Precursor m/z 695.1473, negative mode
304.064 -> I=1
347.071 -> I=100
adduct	[2M-H]-
formula	C16H16N2O5S
fragments	347.071 C16H15N2O5S-
instrument	Bruker timsTOF Pro 2
collision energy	20 eV
ccs	253.8
